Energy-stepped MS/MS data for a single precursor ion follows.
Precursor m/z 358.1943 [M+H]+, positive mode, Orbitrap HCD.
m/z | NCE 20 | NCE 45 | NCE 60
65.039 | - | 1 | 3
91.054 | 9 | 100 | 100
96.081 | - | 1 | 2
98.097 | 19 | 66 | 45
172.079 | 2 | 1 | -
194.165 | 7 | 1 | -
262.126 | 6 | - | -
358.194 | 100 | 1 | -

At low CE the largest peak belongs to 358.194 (C20H28N3OS+); by high CE, 91.054 (C7H7+) is largest.
{"fragments": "98.097 C6H12N+, 91.054 C7H7+", "formula": "C20H27N3OS", "smiles": "Cc1cc(C)n(CC2CCN(C(=O)CSCc3ccccc3)CC2)n1"}
